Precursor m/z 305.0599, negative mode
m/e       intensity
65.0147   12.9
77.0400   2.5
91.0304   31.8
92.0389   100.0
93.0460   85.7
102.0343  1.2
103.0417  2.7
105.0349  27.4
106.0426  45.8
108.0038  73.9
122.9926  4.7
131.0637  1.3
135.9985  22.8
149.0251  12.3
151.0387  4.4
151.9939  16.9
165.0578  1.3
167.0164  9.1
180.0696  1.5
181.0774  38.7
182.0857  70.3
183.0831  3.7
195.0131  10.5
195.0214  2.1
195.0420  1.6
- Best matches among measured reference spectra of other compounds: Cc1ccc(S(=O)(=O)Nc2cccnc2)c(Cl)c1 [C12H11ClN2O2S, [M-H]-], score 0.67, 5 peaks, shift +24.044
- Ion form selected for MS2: [M-H]-
- Formulas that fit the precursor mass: C14H14N2O4S (-0.8 ppm), C16H16Cl2N2 (-6.1 ppm), C9H20FO6PS (-10.0 ppm); 72 CHNOPSFCl formulas within 10 ppm
- Molecular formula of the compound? C14H14N2O4S
- Major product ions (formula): 108.0038 C6H4S-; 106.0426 C7H6O-; 93.0460 C5H5N2-; 92.0389 C5H4N2-; 91.0304 C5H3N2-
- Any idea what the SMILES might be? COC(=O)c1ccc(S(=O)(=O)Nc2ccncc2)c(C)c1
- MS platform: Bruker timsTOF Pro 2
- Collision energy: 60 eV
- CCS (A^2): 169.7
